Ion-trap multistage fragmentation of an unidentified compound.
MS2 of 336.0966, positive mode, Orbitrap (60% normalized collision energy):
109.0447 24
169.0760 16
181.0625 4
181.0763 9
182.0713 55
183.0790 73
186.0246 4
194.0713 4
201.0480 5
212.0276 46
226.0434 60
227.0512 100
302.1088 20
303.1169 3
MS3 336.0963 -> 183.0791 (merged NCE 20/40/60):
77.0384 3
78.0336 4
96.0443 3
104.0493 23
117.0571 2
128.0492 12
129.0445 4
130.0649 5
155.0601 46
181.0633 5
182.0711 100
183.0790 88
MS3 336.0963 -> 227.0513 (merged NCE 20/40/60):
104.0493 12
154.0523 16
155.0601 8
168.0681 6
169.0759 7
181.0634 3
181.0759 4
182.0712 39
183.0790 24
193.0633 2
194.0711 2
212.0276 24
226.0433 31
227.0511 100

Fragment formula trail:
C19H15FN3S+ -(C7H6F)-> C12H9N3S+
Precursor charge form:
[M+H]+
Top-ranked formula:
C19H14FN3S
Elucidated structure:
Cc1cc(-c2cccnc2)c(C#N)c(SCc2cccc(F)c2)n1
